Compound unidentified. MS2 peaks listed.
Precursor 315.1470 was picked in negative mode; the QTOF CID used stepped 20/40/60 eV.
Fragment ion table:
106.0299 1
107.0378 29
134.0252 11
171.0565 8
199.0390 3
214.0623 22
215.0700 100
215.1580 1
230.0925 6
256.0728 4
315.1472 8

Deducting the [M-H]- adduct from the precursor gives 315.1470 + 1.0073 = 316.1543 Da.
36 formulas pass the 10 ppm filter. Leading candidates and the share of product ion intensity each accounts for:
C16H20N4O3 +2.3 ppm, 99%
C11H21ClN8O +5.0 ppm, 95%
C10H21N8O2P +5.6 ppm, 95%
C9H17FN10O2 +7.2 ppm, 99%
Rather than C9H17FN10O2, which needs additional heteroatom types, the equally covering C16H20N4O3 is selected (+2.3 ppm, RDBE 9).
The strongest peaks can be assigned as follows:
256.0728 C13H10N3O3-, loss of C3H9N
230.0925 C12H12N3O2-, loss of C4H7NO
214.0623 C11H8N3O2-, loss of C5H11NO
171.0565 C10H7N2O-, loss of C6H12N2O2
134.0252 C7H4NO2-, loss of C9H15N3O
Structural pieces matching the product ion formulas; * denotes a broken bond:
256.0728 *C(=O)COc1ccc(NC(=O)c2cnn(C)c2)cc1
230.0925 *COc1ccc(NC(=O)c2cnn(C)c2)cc1
214.0623 *Oc1ccc(NC(=O)c2cnn(C)c2)cc1
134.0252 *Oc1ccc(NC(*)=O)cc1
Note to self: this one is CC(C)NC(=O)COc1ccc(NC(=O)c2cnn(C)c2)cc1, C16H20N4O3.
